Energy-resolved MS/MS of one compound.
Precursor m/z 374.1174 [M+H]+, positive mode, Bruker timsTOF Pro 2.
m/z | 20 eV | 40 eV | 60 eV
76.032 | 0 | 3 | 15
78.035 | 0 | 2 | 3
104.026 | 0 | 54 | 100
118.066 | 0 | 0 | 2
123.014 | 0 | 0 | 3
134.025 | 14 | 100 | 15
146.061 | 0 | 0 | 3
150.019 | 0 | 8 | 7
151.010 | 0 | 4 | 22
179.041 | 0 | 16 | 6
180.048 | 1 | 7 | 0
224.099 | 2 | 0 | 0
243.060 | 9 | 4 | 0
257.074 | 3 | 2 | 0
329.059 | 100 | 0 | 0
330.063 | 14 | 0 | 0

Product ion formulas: 329.059 C16H13N2O4S+; 179.041 C9H9NOS+; 151.010 C7H5NOS+; 134.025 C7H4NO2+; 76.032 C6H4+
Formula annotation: C18H19N3O4S
Which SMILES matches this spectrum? CCNC(=O)c1c(NC(=O)c2ccccc2[N+](=O)[O-])sc2c1CCCC2
